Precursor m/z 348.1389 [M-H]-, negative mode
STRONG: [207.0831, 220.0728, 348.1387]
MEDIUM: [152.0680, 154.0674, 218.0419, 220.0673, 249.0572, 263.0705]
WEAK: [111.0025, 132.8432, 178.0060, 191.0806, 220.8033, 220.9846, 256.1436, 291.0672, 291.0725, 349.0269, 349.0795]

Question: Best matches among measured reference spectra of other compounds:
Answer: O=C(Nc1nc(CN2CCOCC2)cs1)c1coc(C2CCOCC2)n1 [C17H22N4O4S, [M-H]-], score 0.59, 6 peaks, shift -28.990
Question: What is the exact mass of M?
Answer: 349.1460
Question: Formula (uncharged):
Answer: C17H23N3O3S
Question: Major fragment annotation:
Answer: 291.0672 C13H13N3O3S-, 111.0025 C4H3N2S-
Question: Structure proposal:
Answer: CC(C)(C)Cc1csc(NC(=O)c2coc(C3CCOCC3)n2)n1
Question: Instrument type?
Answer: Bruker timsTOF Pro 2
Question: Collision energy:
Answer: 40 eV
Question: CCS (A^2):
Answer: 210.0
